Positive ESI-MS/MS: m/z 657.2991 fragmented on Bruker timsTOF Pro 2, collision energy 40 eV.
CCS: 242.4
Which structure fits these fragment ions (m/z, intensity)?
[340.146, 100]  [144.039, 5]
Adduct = [2M+Na]+
Neutral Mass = 317.1562
Formula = C17H23N3OS
Fragments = 340.146 C17H23N3NaOS+
